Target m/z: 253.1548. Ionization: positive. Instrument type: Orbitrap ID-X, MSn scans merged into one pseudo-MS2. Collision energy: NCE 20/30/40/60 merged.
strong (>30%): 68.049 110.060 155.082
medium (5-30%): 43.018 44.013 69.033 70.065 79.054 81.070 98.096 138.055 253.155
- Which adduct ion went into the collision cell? [M+H]+
- Empirical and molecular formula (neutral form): C13H20N2O3
- SMILES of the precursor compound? Cc1noc(C)c1CC(=O)NC1(CO)CCCC1
